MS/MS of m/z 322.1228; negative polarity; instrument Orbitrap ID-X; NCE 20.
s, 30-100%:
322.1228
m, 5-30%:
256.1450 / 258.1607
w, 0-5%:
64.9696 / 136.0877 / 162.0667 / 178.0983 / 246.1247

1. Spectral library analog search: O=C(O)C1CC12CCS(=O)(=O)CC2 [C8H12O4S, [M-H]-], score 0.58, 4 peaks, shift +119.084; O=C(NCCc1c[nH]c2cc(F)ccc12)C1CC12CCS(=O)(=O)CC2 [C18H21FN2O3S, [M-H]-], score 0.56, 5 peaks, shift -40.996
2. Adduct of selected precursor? [M-H]-
3. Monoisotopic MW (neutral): 323.1304
4. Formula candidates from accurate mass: C15H21N3O3S (-0.9 ppm), C13H15F2N7O (-1.7 ppm), C16H14FN7 (+1.9 ppm); 19 CHNOPSFCl formulas within 5 ppm
5. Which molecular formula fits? C15H21N3O3S
6. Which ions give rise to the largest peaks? 258.1607 C15H20N3O-, 256.1450 C15H18N3O-, 64.9696 HO2S-
7. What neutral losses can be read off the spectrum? O2S (sulfur dioxide) to 258.1607
8. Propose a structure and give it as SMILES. C1CC1c1[nH]nc(NC(=O)C2CC23CCS(=O)(=O)CC3)c1C
